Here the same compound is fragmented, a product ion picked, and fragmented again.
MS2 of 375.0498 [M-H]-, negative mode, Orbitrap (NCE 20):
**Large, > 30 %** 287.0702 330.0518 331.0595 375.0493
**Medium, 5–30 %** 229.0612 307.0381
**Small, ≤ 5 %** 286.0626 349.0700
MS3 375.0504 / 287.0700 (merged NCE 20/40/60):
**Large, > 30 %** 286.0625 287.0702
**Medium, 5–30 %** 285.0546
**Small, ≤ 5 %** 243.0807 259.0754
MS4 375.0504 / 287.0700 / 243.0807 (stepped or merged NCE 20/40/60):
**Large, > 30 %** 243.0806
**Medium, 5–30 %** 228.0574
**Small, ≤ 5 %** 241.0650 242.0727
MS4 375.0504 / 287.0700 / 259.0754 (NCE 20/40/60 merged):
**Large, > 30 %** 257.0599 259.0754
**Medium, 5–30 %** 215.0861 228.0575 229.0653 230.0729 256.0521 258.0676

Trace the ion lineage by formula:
C21H11O7-, minus C2O4 gives C19H11O3-, minus CO2 gives C18H11O-
C21H11O7-, minus C2O4 gives C19H11O3-, minus CO gives C18H11O2-
1. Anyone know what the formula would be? C21H12O7
2. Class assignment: 1-benzopyrans
3. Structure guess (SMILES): O=C(O)c1ccc2c(c1)C(=O)OC21c2ccc(O)cc2Oc2cc(O)ccc21
4. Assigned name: 5-Carboxyfluorescein
